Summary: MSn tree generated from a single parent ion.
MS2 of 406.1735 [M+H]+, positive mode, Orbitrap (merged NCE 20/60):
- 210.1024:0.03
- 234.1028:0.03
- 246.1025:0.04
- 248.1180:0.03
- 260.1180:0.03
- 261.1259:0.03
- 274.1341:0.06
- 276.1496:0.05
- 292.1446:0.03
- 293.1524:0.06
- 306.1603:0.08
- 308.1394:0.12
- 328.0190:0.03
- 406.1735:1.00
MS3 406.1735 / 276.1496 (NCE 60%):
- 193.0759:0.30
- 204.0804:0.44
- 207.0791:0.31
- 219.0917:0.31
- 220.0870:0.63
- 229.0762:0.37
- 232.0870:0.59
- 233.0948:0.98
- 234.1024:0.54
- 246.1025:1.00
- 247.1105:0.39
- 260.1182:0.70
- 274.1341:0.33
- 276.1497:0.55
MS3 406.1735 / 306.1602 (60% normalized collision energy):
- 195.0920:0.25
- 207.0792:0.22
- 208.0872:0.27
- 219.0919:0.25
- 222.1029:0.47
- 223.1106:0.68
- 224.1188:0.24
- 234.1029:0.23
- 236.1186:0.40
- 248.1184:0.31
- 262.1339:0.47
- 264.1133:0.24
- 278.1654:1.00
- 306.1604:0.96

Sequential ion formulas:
C21H23F3N3O2+, minus C3H5F3O2 gives C18H18N3+
C21H23F3N3O2+, minus C2H3F3O gives C19H20N3O+
formula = C21H22F3N3O2
smiles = COc1ccc(-c2c(C#N)c(N)nc3c2CCCCC3)cc1COCC(F)(F)F
